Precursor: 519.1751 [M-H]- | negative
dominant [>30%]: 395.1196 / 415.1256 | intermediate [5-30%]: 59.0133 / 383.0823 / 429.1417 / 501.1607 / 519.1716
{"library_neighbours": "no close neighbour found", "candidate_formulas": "C26H27F3N2O6 (+0.5 ppm), C18H26F2N8O8 (-3.4 ppm), C19H38FN2O7PS2 (-3.5 ppm); 221 CHNOPSFCl formulas within 5 ppm", "formula": "C26H27F3N2O6", "class": "N-alkylindoles", "smiles": "CC(C)(CO)c1cc2cc(NC(=O)C3(c4ccc5c(c4)OC(F)(F)O5)CC3)c(F)cc2n1CC(O)CO", "name": "Tezacaftor", "instrument": "Orbitrap ID-X", "collision_energy": "NCE 30"}
